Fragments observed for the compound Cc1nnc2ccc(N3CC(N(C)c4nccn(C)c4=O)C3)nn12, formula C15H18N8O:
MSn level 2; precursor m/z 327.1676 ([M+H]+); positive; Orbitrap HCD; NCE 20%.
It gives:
**minor** 140.0815 / 162.0776 / 166.0974 / 218.1039 / 270.1099
**moderate** 178.0975
**major** 164.0817 / 188.0930 / 327.1676
